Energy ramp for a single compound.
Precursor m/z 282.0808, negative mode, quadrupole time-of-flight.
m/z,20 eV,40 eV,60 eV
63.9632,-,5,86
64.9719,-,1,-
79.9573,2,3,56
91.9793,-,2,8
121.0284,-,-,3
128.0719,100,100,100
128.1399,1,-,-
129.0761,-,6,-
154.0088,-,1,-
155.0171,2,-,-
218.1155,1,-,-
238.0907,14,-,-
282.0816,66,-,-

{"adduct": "[M-H]-", "formula": "C13H17NO4S", "smiles": "O=C(O)C1CCN(S(=O)(=O)Cc2ccccc2)CC1"}
